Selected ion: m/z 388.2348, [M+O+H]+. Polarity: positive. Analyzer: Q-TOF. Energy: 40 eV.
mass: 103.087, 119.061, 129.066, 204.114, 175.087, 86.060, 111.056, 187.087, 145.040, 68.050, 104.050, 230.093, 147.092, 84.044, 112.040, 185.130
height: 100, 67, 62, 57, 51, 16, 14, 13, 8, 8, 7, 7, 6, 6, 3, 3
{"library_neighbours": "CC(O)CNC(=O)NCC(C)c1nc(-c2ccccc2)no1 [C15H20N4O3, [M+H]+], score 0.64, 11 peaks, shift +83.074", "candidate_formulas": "C11H31FN9O2P (+1.0 ppm), C20H29N5O2 (+1.3 ppm), C16H35ClFN3O3 (-6.7 ppm); 30 CHNOPSFCl formulas within 10 ppm", "formula": "C20H29N5O2", "smiles": "O=C(NCC(C)c1nc(-c2ccccc2)no1)NC1CCN(C(C)(C)C)C1"}
